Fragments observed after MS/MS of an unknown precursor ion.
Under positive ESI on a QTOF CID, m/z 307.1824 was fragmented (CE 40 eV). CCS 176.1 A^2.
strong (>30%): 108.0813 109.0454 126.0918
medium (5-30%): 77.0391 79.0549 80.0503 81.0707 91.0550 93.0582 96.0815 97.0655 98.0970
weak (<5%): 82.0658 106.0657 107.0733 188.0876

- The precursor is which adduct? [M+H]+
- Empirical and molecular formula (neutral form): C17H23FN2O2
- Proposed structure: CCN(Cc1cccc(F)c1)C(=O)CN1CC(O)C2(CC2)C1
- What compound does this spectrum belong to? N-ethyl-N-[(3-fluorophenyl)methyl]-2-{7-hydroxy-5-azaspiro[2.4]heptan-5-yl}acetamide
